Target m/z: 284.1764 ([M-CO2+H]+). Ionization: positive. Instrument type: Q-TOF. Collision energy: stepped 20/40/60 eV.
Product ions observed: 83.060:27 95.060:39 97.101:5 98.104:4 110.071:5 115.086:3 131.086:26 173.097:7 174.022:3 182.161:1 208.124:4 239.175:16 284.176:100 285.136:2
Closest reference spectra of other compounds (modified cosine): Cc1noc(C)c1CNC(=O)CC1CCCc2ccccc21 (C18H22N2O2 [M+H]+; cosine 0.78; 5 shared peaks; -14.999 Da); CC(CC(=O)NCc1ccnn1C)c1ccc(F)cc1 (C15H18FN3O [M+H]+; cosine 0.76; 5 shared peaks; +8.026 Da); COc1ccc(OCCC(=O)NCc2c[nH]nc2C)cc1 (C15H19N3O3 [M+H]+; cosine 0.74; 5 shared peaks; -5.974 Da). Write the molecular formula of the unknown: C18H21N3O3. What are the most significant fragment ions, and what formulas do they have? 173.097 C12H13O+, 131.086 C10H11+, 110.071 C5H8N3+, 95.060 C5H7N2+, 83.060 C4H7N2+. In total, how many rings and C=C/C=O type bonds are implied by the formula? 10. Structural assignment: Cn1nccc1C(NC(=O)CC1CCCc2ccccc21)C(=O)O.
